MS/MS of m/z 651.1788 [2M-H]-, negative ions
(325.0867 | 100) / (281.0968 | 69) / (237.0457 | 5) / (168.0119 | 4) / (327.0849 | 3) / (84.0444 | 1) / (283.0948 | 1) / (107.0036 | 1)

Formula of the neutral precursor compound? C14H18N2O5S
Total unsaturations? 7
Which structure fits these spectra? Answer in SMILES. CCNS(=O)(=O)c1ccc(CNC(=O)C2(C(=O)O)CC2)cc1
Can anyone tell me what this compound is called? 1-({[4-(ethylsulfamoyl)phenyl]methyl}carbamoyl)cyclopropane-1-carboxylic acid
MS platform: Bruker timsTOF Pro 2
Which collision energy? stepped 20/40/60 eV
CCS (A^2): 253.5
